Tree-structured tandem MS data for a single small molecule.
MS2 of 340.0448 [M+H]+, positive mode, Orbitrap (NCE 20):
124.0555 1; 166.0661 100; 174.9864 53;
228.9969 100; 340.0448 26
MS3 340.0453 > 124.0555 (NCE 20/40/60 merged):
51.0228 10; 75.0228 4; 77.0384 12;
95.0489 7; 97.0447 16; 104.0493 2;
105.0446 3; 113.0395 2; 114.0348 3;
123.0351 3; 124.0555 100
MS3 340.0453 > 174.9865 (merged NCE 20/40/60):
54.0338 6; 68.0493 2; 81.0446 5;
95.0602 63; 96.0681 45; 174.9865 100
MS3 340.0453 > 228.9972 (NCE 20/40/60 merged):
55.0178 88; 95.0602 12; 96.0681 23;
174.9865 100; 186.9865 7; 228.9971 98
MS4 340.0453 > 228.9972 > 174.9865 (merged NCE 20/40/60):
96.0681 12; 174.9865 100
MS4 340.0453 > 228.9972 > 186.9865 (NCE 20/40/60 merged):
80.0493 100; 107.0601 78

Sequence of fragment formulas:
C14H16BrFN3O+ -(C7H9BrN2O)-> C7H7FN+
C14H16BrFN3O+ -(C9H8FNO)-> C5H8BrN2+
C14H16BrFN3O+ -(C6H6FN)-> C8H10BrN2O+ -(C3H2O)-> C5H8BrN2+
C14H16BrFN3O+ -(C6H6FN)-> C8H10BrN2O+ -(C2H2O)-> C6H8BrN2+
1. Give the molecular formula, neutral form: C14H15BrFN3O
2. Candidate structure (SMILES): O=C(CCn1nc(C)c(Br)c1C)Nc1ccc(F)cc1
3. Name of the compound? 3-(4-bromo-3,5-dimethyl-1H-pyrazol-1-yl)-N-(4-fluorophenyl)propanamide
